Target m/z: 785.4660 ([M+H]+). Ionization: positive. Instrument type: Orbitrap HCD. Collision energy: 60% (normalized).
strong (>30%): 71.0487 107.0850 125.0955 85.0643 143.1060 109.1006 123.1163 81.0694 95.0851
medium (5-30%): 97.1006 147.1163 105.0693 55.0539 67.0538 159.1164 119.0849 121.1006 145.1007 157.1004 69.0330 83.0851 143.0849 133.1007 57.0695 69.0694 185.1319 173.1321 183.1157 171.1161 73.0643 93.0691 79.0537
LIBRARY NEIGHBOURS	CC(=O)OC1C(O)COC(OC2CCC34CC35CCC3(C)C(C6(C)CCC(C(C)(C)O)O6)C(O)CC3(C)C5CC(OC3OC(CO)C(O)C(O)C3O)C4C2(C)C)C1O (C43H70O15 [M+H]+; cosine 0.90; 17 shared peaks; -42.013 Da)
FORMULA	C41H68O14
SMILES	CC(C)(O)C1CCC(C)(C2C(O)CC3(C)C4CC(OC5OC(CO)C(O)C(O)C5O)C5C(C)(C)C(OC6OCC(O)C(O)C6O)CCC56CC46CCC23C)O1
NAME	Astragaloside IV
